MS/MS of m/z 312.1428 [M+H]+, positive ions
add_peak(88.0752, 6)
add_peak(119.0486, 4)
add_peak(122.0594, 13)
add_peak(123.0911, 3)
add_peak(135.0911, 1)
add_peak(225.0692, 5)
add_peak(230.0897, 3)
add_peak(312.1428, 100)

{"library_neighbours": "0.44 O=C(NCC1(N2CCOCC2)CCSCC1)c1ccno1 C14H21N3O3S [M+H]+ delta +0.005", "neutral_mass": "311.1358", "candidate_formulas": "C16H22FNO2S (0.0 ppm), C14H16F3N5 (-0.8 ppm), C9H22FN7S2 (-2.2 ppm), C13H20F3NO4 (+3.5 ppm); 13 CHNOPSFCl formulas within 5 ppm", "formula": "C14H16F3N5", "fragments": "123.0911 C7H11N2+", "smiles": "c1c(N2CC(Cn3ccnc3C)C2)nc(C)nc1C(F)(F)F", "name": "2-methyl-4-{3-[(2-methyl-1H-imidazol-1-yl)methyl]azetidin-1-yl}-6-(trifluoromethyl)pyrimidine", "instrument": "Orbitrap ID-X", "collision_energy": "20% (normalized)"}
